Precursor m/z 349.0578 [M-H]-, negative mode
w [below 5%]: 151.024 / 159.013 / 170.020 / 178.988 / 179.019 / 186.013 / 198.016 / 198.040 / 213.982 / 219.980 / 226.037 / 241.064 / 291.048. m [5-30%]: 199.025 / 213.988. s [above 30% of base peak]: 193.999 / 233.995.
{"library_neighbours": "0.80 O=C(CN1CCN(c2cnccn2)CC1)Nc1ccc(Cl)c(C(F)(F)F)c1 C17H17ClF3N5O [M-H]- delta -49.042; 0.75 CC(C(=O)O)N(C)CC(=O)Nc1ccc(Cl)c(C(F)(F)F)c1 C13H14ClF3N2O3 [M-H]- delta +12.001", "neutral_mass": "350.0645", "formula": "C14H14ClF3N2O3", "fragments": "233.995 C9H4ClF3NO-; 213.988 C9H3ClF2NO-; 193.999 C7H4ClF3N-", "smiles": "CN(CC(=O)Nc1ccc(Cl)c(C(F)(F)F)c1)C1CCOC1=O", "instrument": "Bruker timsTOF Pro 2", "collision_energy": "60 eV", "ccs": "173.9"}
